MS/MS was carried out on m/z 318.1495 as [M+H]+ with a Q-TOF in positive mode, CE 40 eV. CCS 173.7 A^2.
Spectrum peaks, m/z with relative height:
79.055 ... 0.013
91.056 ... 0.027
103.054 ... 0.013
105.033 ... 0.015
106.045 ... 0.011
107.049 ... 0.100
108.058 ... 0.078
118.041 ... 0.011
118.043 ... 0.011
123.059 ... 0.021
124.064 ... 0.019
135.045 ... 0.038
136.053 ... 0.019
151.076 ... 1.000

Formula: C18H20FNO3
Smiles: COc1ccc(CNC(=O)CCc2ccccc2F)cc1OC
